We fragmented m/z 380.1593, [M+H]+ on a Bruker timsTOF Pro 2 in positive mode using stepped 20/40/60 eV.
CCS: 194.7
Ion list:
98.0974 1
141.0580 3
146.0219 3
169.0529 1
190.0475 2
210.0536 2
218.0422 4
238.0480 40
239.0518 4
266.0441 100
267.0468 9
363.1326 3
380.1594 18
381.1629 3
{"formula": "C19H20F3N3O2", "fragments": "266.0441 C13H7F3NO2+; 238.0480 C12H7F3NO+; 146.0219 C6H3F3N+", "rdbe": "10", "smiles": "CC1CC(N)CCN1C(=O)c1ccc(Oc2ccc(C(F)(F)F)cn2)cc1", "name": "2-methyl-1-(4-{[5-(trifluoromethyl)pyridin-2-yl]oxy}benzoyl)piperidin-4-amine"}
